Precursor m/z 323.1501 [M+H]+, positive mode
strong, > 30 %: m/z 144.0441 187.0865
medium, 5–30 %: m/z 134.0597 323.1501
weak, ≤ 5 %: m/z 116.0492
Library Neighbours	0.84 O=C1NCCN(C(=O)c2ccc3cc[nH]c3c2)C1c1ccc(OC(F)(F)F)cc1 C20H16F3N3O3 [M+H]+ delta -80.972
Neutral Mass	322.1430
Candidate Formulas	C14H23FO7 (+0.1 ppm), C18H18N4O2 (-0.5 ppm), C10H22N6O4S (+1.6 ppm), C15H27FO2S2 (-2.6 ppm), C17H22O6 (+3.7 ppm); 21 CHNOPSFCl formulas within 5 ppm
Formula	C18H18N4O2
Fragments	187.0865 C11H11N2O+, 144.0441 C9H6NO+, 134.0597 C8H8NO+
Rdbe	12
Smiles	c12cc[nH]c1cc(C(=O)NCCn1cnc(C3CC3)cc1=O)cc2
Instrument	Orbitrap ID-X
Collision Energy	merged NCE 20/30/60
